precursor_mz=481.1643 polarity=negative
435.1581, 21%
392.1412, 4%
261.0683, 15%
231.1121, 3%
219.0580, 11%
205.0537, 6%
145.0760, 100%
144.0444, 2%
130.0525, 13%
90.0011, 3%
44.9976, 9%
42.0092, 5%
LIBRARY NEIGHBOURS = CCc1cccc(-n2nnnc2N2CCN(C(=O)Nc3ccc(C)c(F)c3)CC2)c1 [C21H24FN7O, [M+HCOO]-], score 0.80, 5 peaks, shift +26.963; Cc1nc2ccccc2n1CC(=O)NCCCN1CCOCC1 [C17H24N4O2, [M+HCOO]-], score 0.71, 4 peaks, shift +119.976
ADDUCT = [M+HCOO]-
CANDIDATE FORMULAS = C16H29ClN6O4S (+0.3 ppm), C21H28N2O6S (-1.6 ppm), C14H28N8O4S2 (-3.2 ppm), C22H24N6O2S (-4.7 ppm); 104 CHNOPSFCl formulas within 5 ppm
FORMULA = C22H24N6O2S
FRAGMENTS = 435.1581 C22H23N6O2S-, 145.0760 C9H9N2-, 90.0011 C2H4NOS-
NEUTRAL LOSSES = CH2O2 (formic acid from the adduct) to 435.1581
CLASS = Organoheterocyclic compounds > Azoles > Tetrazoles
SMILES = CCc1ccccc1-n1nnnc1SCC(=O)NCCc1c[nH]c2cc(OC)ccc12
NAME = 2-[1-(2-ethylphenyl)tetrazol-5-yl]sulfanyl-N-[2-(6-methoxy-1H-indol-3-yl)ethyl]acetamide
INSTRUMENT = Orbitrap ID-X
COLLISION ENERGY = merged NCE 15/20/60
